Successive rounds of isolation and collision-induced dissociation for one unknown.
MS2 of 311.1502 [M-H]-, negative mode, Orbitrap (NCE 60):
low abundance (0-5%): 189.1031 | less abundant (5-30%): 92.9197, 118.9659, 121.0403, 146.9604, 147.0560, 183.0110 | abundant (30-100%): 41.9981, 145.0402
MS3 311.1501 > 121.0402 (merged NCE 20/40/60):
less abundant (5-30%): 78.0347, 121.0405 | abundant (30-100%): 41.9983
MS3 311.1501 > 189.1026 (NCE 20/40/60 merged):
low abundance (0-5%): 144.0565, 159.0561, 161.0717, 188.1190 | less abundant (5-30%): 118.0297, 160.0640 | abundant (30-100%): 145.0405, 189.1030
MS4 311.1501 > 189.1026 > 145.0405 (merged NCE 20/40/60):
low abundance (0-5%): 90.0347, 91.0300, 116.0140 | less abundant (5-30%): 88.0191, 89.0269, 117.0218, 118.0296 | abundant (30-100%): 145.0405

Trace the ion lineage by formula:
C17H19N4O2- -(C11H14N2O)-> C6H5N2O-
C17H19N4O2- -(C6H6N2O)-> C11H13N2O- -(C3H8)-> C8H5N2O-
1. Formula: C17H20N4O2
2. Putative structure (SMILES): CCN(CC)c1ccc(C=NNC(=O)c2ccncc2)c(O)c1
3. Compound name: 5-(diethylammonio)-2-{(E)-[2-(pyridin-4-ylcarbonyl)hydrazinylidene]methyl}phenolate
